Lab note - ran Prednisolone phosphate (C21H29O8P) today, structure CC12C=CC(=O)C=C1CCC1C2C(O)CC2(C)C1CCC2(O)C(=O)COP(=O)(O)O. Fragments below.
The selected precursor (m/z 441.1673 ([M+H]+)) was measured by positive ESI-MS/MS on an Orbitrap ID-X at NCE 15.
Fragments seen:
307.1691|100 <C21H23O2+>
147.0799|57 <C10H11O+>
325.1796|53 <C21H25O3+>
289.1583|47 <C21H21O+>
265.1581|25 <C19H21O+>
279.1740|25 <C20H23O+>
423.1567|25 <C21H28O7P+>
237.1269|19 <C17H17O+>
